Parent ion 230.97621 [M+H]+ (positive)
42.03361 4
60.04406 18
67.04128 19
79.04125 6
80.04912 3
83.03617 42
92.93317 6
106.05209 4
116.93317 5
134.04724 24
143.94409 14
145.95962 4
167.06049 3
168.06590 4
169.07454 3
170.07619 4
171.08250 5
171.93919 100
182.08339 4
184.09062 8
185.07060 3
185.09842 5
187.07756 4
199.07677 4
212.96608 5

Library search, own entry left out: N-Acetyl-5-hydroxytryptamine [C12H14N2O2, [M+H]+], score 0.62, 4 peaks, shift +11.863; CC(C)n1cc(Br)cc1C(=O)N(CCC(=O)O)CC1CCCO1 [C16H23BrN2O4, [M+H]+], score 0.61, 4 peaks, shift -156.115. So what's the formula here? C7H7BrN2O2. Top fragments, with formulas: 171.93919 C5H3BrNO+, 134.04724 C7H6N2O+, 67.04128 C4H5N+. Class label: Organic acids and derivatives > Carboxylic acids and derivatives. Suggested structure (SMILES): O=C1NCC(O)n2cc(Br)cc21. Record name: Mukanadin C. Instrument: Orbitrap ID-X. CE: NCE 60.
